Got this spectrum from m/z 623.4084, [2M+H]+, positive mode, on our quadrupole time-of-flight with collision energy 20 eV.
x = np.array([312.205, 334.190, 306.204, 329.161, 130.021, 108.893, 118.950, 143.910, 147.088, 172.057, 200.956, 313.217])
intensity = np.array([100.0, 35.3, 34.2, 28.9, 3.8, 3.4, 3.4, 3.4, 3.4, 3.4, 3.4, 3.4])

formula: C19H25N3O
